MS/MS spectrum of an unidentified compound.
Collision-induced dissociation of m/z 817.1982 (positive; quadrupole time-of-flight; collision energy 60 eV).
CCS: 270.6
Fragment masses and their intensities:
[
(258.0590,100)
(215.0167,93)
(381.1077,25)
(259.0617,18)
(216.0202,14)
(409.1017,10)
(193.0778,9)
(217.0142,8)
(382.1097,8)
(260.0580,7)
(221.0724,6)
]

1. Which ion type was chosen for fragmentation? [2M+H]+
2. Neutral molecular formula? C22H17FN2O3S
3. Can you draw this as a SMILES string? O=C1NCCN(C(=O)c2cc3c(s2)-c2ccccc2OC3)C1c1ccccc1F
